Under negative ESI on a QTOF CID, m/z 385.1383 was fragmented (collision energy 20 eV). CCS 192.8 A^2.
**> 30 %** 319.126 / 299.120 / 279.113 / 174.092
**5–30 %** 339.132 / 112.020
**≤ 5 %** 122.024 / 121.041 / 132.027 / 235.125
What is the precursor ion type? [M+HCOO]-. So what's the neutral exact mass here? 340.1399. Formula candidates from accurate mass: C17H19F3N2O2 (+0.7 ppm), C12H22F6N2S (-2.0 ppm), C23H17FN2 (+7.4 ppm); 62 CHNOPSFCl formulas within 10 ppm. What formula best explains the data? C17H19F3N2O2. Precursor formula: C18H20F3N2O4-. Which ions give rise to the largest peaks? 339.132 C17H18F3N2O2-; 319.126 C17H17F2N2O2-; 299.120 C17H16FN2O2-; 279.113 C17H15N2O2-; 174.092 C11H12NO-. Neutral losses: CH2O2 (formic acid from the adduct) to 339.132. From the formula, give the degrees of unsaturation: 8. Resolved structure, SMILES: NC(=O)C1CN(C(=O)C2(Cc3ccccc3)CC2)CC1C(F)(F)F.
